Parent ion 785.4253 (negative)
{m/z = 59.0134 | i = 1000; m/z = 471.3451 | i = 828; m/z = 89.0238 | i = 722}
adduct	[M+Cl]-
formula	C41H66O12
precursor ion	C41H66ClO12-
fragments	89.0238 C3H5O3-; 59.0134 C2H3O2-
diagnostic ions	59.0134 = acetate or sugar cross-ring ion
class	Lipids and lipid-like molecules > Prenol lipids > Triterpenoids
np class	Terpenoids > Triterpenoids
smiles	C1(O)C(O)COC(OC2CCC3(C)C(CCC4(C)C3CC=C3C5CC(C)(C)CCC5(C(=O)O)CCC34C)C2(C)CO)C1OC1OC(C)C(O)C(O)C1O
name	alpha-Hederin
instrument	Orbitrap ID-X
collision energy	NCE 60%
